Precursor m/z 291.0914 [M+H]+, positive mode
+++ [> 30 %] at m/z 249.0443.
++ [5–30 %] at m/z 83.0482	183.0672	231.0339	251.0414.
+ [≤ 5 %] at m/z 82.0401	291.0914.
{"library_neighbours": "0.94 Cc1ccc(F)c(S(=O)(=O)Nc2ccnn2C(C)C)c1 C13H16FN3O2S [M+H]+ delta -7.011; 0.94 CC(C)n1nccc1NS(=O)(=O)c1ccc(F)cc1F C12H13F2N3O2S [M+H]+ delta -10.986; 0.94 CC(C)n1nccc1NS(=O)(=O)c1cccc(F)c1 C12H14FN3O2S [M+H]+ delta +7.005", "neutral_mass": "290.0837", "formula": "C13H14N4O2S", "fragments": "249.0443 C10H9N4O2S+; 231.0339 C10H7N4OS+", "smiles": "CC(C)n1nccc1NS(=O)(=O)c1ccc(C#N)cc1", "instrument": "Bruker timsTOF Pro 2", "collision_energy": "20 eV", "ccs": "169.2"}
